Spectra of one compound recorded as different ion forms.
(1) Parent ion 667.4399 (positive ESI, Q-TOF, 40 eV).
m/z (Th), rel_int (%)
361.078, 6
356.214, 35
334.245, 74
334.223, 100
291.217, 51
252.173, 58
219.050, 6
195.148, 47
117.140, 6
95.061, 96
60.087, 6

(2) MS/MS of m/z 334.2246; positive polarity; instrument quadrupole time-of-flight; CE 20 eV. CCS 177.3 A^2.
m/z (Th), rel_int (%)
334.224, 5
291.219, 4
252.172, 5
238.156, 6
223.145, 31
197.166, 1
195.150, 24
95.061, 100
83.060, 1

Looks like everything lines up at 333.2163 from 667.4399 as [2M+H]+; 333.2173 from 334.2246 as [M+H]+ neutral.
{"formula": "C17H27N5O2", "fragments": "from the [2M+H]+ precursor, 334.223 C17H28N5O2+; 195.148 C11H19N2O+; 95.061 C5H7N2+", "smiles": "Cn1cc(CNC(=O)N2CCC(CC(=O)N3CCCC3)CC2)cn1", "name": "N-[(1-methyl-1H-pyrazol-4-yl)methyl]-4-[2-oxo-2-(pyrrolidin-1-yl)ethyl]piperidine-1-carboxamide"}
